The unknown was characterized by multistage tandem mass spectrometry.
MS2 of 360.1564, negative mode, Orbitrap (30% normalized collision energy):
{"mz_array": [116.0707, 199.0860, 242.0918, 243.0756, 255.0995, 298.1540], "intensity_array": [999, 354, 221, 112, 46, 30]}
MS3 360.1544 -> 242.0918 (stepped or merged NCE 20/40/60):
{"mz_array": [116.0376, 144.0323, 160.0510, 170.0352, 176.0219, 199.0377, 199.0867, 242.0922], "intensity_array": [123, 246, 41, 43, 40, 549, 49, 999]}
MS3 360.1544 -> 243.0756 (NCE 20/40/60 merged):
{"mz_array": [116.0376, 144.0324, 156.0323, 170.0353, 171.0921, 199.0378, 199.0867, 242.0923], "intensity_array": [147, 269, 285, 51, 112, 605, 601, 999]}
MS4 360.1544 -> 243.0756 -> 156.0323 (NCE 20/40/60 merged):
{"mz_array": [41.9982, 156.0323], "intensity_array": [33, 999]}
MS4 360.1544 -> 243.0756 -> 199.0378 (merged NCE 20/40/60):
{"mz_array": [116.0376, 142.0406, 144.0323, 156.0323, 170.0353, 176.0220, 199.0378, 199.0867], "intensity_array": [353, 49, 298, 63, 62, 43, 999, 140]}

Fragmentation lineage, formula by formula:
C18H22N3O5- -(C5H10O3)-> C13H12N3O2-
C18H22N3O5- -(C5H11NO2)-> C13H11N2O3- -(C4H7O2)-> C9H4N2O-
Question: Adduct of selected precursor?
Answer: [M-H]-
Question: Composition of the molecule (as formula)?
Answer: C18H23N3O5
Question: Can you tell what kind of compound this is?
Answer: Organic acids and derivatives > Carboxylic acids and derivatives
Question: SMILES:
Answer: CC(C)C(NC(=O)C(C(C)C)n1c(=O)[nH]c2ccccc2c1=O)C(=O)O
